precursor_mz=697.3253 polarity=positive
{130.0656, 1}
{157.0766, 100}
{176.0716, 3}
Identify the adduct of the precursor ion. [2M+H]+. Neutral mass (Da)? 348.1586. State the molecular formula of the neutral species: C20H20N4O2. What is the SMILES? O=C(NCc1ccc(-n2cccn2)cc1)c1cc2c([nH]c1=O)CCCC2. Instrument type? Bruker timsTOF Pro 2. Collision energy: 60 eV. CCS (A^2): 253.5.
